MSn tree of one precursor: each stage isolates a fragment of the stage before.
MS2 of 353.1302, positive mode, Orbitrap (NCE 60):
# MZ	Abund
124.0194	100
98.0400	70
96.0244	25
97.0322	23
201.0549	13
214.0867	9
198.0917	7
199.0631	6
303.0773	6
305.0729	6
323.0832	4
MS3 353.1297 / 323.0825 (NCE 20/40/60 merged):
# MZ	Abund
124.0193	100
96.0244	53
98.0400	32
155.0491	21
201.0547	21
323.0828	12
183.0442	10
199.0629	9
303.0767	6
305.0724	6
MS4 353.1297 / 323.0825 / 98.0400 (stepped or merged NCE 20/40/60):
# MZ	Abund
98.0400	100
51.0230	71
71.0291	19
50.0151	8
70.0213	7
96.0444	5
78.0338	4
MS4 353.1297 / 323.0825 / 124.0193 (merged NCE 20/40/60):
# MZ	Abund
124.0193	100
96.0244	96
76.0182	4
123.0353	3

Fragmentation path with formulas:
C20H18FN2O3+, minus C2H6 gives C18H12FN2O3+, minus C13H7NO3 gives C5H5FN+
C20H18FN2O3+, minus C2H6 gives C18H12FN2O3+, minus C12H9NO2 gives C6H3FNO+
1. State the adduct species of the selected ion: [M+H]+
2. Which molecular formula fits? C20H17FN2O3
3. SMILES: COc1ccc(OC)c(-c2ccc(NC(=O)c3ccncc3F)cc2)c1
4. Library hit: Synta66
